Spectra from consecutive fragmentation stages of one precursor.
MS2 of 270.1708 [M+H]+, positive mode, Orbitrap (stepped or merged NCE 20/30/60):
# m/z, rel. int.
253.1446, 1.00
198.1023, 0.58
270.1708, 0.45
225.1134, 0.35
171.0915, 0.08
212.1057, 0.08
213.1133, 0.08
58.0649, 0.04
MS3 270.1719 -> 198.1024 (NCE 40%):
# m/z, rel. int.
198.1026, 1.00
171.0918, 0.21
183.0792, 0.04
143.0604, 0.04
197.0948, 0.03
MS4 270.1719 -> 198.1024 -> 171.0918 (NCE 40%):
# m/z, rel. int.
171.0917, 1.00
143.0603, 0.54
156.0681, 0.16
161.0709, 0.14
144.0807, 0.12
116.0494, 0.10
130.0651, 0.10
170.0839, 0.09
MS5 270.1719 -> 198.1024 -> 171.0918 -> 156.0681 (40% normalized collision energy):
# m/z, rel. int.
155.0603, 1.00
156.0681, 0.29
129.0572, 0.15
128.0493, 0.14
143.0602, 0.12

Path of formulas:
C15H20N5+ -(C3H8N2)-> C12H12N3+ -(CHN)-> C11H11N2+ -(CH3)-> C10H8N2+
Question: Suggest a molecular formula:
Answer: C15H19N5
Question: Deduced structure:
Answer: Cc1ccc2nc(NCCCN)c3ncc(C)n3c2c1
